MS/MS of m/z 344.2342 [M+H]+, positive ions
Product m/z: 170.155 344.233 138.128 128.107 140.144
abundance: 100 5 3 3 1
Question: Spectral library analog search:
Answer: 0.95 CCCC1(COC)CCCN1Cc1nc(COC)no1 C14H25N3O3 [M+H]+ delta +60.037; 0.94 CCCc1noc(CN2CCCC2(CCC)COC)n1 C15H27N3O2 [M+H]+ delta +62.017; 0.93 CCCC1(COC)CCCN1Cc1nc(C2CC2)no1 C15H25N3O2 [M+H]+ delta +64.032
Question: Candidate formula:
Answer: C20H29N3O2
Question: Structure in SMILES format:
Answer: CCCC1(COC)CCCN1Cc1nc(Cc2ccccc2C)no1
Question: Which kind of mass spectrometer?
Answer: Bruker timsTOF Pro 2
Question: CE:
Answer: 20 eV
Question: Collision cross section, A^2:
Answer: 183.4
